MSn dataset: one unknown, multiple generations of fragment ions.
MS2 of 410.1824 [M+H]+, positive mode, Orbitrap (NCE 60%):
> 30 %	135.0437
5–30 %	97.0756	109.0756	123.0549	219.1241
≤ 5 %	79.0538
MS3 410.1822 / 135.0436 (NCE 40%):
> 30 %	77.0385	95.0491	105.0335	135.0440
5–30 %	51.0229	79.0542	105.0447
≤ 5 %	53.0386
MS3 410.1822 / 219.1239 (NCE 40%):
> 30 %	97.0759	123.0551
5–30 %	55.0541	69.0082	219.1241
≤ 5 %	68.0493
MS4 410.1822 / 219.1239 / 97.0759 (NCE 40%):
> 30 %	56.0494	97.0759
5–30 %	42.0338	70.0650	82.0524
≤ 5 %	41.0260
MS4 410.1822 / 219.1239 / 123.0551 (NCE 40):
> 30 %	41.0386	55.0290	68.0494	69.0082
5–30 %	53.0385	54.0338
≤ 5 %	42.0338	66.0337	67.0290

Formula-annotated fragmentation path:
C21H24N5O4+, minus C13H17N5O2 gives C8H7O2+
C21H24N5O4+, minus C10H9NO3 gives C11H15N4O+, minus C6H6N2O gives C5H9N2+
C21H24N5O4+, minus C10H9NO3 gives C11H15N4O+, minus C5H8N2 gives C6H7N2O+
Formula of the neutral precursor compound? C21H23N5O4
Structure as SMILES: Cc1cc(C)n(-c2nc(C)c(C)c(=O)n2CC(=O)NCc2ccc3c(c2)OCO3)n1
